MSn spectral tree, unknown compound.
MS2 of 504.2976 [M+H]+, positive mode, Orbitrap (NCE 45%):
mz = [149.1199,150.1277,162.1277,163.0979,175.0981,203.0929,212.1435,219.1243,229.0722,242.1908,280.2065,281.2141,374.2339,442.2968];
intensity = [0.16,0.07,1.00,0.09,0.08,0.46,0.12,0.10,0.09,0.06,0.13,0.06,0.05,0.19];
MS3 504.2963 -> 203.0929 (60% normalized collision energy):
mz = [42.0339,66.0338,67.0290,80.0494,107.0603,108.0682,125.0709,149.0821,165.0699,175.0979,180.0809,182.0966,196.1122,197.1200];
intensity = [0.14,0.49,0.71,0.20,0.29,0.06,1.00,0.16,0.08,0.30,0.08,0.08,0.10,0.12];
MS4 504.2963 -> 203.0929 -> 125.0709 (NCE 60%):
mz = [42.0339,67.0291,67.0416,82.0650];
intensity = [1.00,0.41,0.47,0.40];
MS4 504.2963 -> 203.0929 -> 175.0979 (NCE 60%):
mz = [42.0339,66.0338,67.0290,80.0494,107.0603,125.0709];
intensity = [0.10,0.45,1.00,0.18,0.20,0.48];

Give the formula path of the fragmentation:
C29H38N5O3+ -(C19H27NO2)-> C10H11N4O+ -(CO)-> C9H11N4+
What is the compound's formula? C29H37N5O3
What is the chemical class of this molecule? Triazolopyrimidines
Putative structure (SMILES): CCc1cc(CCC2(C3CCCC3)CC(O)=C(Cc3nc4nc(C)cc(C)n4n3)C(=O)O2)cc(CC)n1
Compound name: Filibuvir
